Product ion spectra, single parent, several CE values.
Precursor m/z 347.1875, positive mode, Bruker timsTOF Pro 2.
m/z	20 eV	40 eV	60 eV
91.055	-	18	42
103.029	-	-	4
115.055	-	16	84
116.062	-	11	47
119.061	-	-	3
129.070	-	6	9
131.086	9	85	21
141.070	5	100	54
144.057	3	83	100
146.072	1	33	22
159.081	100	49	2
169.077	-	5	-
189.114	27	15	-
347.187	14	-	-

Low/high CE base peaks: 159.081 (C11H11O+) / 144.057 (C8H6N3+).
What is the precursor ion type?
[M+H]+
Provide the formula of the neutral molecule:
C21H22N4O
Write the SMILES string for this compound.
Cc1ccccc1C1CC1C(=O)N1CCN(c2ccc(C#N)cn2)CC1
